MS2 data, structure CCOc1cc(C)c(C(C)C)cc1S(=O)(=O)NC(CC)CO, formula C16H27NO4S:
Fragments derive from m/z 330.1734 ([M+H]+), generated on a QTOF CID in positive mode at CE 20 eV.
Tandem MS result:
**LARGE [above 30% of base peak]** 197.0635 [C10H13O2S+]	241.0895 [C12H17O3S+]
**MEDIUM [5-30%]** 72.0807 [C4H10N+]	330.1732 [C16H28NO4S+]	199.0607
**SMALL [below 5%]** 223.0785 [C12H15O2S+]	243.0875	181.0323 [C9H9O2S+]
CCS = 178.8
